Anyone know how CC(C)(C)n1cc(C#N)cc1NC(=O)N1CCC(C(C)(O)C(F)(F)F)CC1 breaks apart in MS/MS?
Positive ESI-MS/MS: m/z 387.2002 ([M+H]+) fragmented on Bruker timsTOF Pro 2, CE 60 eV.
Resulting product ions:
> 30 %:
107.025, 123.061, 134.035, 163.073, 164.069
5–30 %:
77.039, 79.055, 97.046, 103.055, 106.041, 113.021, 115.036, 141.051, 143.067, 178.084, 198.110
CCS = 196.2
